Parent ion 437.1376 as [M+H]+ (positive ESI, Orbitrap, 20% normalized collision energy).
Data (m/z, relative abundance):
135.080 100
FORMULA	C23H21ClN4O3
SMILES	COc1ccc(C(C)NC(=O)Cn2cccc2-c2nc(-c3cccc(Cl)c3)no2)cc1
